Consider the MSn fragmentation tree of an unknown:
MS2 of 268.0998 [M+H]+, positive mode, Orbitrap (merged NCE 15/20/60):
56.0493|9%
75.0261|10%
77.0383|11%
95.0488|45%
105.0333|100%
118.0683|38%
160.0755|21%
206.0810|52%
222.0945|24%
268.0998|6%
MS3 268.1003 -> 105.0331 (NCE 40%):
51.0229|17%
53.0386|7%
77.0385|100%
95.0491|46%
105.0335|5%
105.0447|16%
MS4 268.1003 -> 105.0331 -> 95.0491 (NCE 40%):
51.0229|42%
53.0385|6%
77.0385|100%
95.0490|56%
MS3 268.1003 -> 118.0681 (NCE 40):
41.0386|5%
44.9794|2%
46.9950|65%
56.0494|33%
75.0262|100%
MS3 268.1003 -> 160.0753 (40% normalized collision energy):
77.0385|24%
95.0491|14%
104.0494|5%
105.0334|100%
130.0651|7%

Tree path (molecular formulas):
C13H18NO3S+ -(C6H13NO2S)-> C7H5O+
C13H18NO3S+ -(C8H6O3)-> C5H12NS+
C13H18NO3S+ -(C3H8O2S)-> C10H10NO+
1. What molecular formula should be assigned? C13H17NO3S
2. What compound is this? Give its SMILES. CCSCCC(NC(=O)c1ccccc1)C(=O)O
